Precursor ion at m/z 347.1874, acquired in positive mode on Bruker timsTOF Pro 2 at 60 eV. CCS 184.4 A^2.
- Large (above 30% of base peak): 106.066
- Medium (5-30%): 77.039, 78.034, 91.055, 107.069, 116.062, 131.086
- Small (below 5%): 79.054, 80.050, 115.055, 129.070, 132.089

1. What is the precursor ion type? [M+H]+
2. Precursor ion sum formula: C21H23N4O+
3. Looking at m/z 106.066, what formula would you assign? C7H8N+
4. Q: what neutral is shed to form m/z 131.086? C11H12N4O
5. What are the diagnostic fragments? 77.039 = phenyl
6. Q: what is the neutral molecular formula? C21H22N4O
7. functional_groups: amide; benzene ring; pyridine; pyrazole
8. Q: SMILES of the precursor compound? Cc1cccc(C2(C(=O)Nc3ccn(CCc4ccncc4)n3)CC2)c1
